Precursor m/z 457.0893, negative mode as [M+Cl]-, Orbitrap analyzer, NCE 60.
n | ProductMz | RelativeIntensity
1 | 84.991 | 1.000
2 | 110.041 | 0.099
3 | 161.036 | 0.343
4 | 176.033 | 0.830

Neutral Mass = 422.1202
Formula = C19H17F3N4O4
Smiles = O=C(NCCCn1nc(-c2ccco2)ccc1=O)Nc1ccc(OC(F)(F)F)cc1
